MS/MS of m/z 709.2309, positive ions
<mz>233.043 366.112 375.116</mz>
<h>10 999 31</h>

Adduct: [2M+Na]+
Formula: C19H18FNO4
Fragments: 366.112 C19H18FNNaO4+
Instrument: Bruker timsTOF Pro 2
Collision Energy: 40 eV
Ccs: 252.3
